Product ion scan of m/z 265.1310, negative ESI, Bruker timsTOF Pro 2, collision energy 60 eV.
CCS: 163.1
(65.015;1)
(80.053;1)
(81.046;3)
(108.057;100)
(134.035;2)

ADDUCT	[M-H]-
CANDIDATE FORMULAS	C12H18N4O3 (+1.5 ppm), C10H20F2N4S (+2.3 ppm), C7H19ClN8O (+4.7 ppm), C12H21ClF2N2 (+8.1 ppm), C12H18F4N2 (-8.8 ppm); 11 CHNOPSFCl formulas within 10 ppm
FORMULA	C12H18N4O3
SMILES	COC1CC(CO)N(C(=O)Nc2ccnnc2C)C1
